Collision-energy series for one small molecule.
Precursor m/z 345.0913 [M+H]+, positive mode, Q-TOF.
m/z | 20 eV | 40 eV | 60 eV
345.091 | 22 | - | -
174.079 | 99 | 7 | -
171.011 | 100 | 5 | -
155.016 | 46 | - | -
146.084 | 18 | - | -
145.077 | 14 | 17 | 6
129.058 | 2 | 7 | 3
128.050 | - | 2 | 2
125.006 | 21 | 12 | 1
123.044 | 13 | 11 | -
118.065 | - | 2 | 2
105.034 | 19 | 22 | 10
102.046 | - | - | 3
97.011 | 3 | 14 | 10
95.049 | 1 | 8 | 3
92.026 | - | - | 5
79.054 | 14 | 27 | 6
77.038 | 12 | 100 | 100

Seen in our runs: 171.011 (C7H7O3S+) tops the low-energy scan, 77.038 (C6H5+) tops the high-energy scan.
Q: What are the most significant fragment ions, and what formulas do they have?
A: 174.079 C10H10N2O+, 171.011 C7H7O3S+, 155.016 C7H7O2S+, 146.084 C9H10N2+, 145.077 C9H9N2+, 125.006 C6H5OS+, 105.034 C7H5O+, 97.011 C5H5S+
Q: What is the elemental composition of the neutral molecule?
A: C17H16N2O4S
Q: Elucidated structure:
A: COc1ccccc1S(=O)(=O)Nc1c(C)noc1-c1ccccc1
